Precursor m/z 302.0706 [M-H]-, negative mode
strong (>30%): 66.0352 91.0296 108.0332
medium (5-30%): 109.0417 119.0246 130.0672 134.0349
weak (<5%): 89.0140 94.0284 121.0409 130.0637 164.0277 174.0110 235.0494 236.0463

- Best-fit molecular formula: C15H14ClN3O2
- Major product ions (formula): 134.0349 C6H4N3O-; 130.0672 C9H8N-; 121.0409 C6H5N2O-; 119.0246 C6H3N2O-; 94.0284 C5H4NO-; 91.0296 C5H3N2-; 89.0140 C5HN2-; 66.0352 C4H4N-
- Structure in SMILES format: NC(=O)c1c[nH]c(C(=O)N2CCc3c(Cl)cccc3C2)c1
- Instrument: Bruker timsTOF Pro 2
- Which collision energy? 60 eV
- CCS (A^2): 174.0
